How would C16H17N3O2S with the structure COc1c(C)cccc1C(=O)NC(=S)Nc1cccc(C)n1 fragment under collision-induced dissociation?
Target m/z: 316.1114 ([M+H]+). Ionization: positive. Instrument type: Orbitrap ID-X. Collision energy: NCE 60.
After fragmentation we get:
[65.0384 3]
[91.0540 9]
[92.0492 11]
[110.0598 35]
[149.0596 39]
[151.0323 100]
